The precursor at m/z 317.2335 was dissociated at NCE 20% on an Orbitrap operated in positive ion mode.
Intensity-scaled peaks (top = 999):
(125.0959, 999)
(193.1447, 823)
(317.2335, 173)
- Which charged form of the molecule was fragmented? [M+H]+
- Report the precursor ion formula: C18H29N4O+
- Formula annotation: C18H28N4O
- Substructure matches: amide; piperazine; pyrimidine
- What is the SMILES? Cc1cc(C)nc(N2CCN(C(=O)C3C(C)(C)C3(C)C)CC2)n1
